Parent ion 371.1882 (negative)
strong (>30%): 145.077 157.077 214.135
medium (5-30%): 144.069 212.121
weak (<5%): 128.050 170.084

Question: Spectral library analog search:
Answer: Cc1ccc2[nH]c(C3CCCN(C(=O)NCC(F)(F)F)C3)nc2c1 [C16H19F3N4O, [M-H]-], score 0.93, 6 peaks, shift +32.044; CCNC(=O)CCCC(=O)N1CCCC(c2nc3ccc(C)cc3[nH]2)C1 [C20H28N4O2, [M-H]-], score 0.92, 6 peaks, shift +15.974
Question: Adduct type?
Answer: [M-H]-
Question: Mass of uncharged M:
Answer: 372.1950
Question: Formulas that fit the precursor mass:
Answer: C20H33FOS2 (-0.6 ppm), C23H24N4O (+1.2 ppm), C15H25F5N4O (+1.7 ppm); 61 CHNOPSFCl formulas within 10 ppm
Question: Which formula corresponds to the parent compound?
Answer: C23H24N4O
Question: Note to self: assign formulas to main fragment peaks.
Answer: 214.135 C13H16N3-; 212.121 C13H14N3-; 157.077 C10H9N2-; 145.077 C9H9N2-; 144.069 C9H8N2-
Question: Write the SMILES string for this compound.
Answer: Cc1ccc2[nH]c(C3CCCN(C(=O)Cc4c[nH]c5ccccc45)C3)nc2c1
Question: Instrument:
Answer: Bruker timsTOF Pro 2
Question: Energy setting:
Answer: 60 eV
Question: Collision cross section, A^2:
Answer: 190.5
